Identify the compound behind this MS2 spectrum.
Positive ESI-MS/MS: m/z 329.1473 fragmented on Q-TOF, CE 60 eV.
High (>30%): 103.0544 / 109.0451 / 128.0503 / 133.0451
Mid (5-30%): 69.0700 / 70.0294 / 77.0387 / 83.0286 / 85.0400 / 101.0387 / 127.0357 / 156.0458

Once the [M+H]+ adduct is accounted for, M = 329.1473 - 1.0073 = 328.1400 Da.
50 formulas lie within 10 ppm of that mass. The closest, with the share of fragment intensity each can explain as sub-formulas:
C16H19F3N2O2 +0.5 ppm, 100%
C11H17FN8O3 -2.3 ppm, 100%
C19H18F2N2O +4.0 ppm, 100%
C16H22F2N2OS -6.3 ppm, 95%
Fragment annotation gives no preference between C16H19F3N2O2 and C11H17FN8O3; C16H19F3N2O2 is the formula (+0.5 ppm, RDBE 7).
Top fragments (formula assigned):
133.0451 C9H6F+, loss of C7H14F2N2O2
103.0544 C8H7+, loss of C8H13F3N2O2
85.0400 C3H5N2O+, loss of C13H15F3O
77.0387 C6H5+, loss of C10H15F3N2O2; phenyl
69.0700 C5H9+, loss of C11H11F3N2O2
Substructures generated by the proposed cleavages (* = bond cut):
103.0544 *CC(*)c1ccccc1
77.0387 *c1ccccc1
69.0700 *C(*)C(C)CC
The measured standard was (5S)-5-[(2S)-butan-2-yl]-3-(3,3,3-trifluoro-2-phenylpropyl)imidazolidine-2,4-dione (C16H19F3N2O2), SMILES CCC(C)C1NC(=O)N(CC(c2ccccc2)C(F)(F)F)C1=O.
Caveat: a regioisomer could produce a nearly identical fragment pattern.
